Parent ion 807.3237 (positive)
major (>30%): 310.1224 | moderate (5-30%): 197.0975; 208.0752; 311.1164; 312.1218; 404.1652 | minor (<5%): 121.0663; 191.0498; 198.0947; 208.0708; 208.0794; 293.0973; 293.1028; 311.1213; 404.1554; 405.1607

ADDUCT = [2M+H]+
FORMULA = C20H25N3O4S
FRAGMENTS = 208.0752 C6H14N3O3S+; 197.0975 C14H13O+
SMILES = NS(=O)(=O)N1CCC(C(=O)NCc2ccccc2COc2ccccc2)CC1
INSTRUMENT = Bruker timsTOF Pro 2
COLLISION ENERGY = 40 eV
CCS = 282.0
